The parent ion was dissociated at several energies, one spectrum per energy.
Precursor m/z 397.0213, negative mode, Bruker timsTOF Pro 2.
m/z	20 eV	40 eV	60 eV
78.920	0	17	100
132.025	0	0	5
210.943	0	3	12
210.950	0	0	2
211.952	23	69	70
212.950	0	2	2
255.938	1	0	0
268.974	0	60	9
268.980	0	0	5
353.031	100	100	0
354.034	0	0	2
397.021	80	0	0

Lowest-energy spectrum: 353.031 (C15H15BrFN2O2-) on top. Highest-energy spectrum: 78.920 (Br-) on top.
- which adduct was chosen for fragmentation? [M-H]-
- Major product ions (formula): 353.031 C15H15BrFN2O2-; 268.974 C10H7BrFN2O-; 211.952 C8H4BrFN-; 78.920 Br-
- Neutral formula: C16H16BrFN2O4
- Canonical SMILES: c1(C(=O)N(CC(=O)O)C2CCOCC2)cc2c(F)cc(Br)cc2[nH]1
